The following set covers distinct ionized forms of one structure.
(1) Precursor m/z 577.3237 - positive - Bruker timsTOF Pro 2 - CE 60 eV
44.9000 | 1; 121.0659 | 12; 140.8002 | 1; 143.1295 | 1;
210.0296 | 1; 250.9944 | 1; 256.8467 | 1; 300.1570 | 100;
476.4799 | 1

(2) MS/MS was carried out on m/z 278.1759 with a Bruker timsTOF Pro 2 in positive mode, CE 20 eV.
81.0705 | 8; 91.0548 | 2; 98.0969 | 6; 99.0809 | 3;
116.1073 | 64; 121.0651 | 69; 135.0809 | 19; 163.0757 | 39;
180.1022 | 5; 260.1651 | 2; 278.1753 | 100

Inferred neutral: 277.1672 from 577.3237 as [2M+Na]+, 277.1686 from 278.1759 as [M+H]+
Give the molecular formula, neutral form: C16H23NO3. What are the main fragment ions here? from the [M+H]+ precursor, 163.0757 C10H11O2+, 135.0809 C9H11O+, 121.0651 C8H9O+, 116.1073 C6H14NO+, 81.0705 C6H9+. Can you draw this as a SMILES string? COc1ccccc1CCC(=O)NC1CCC(O)CC1.
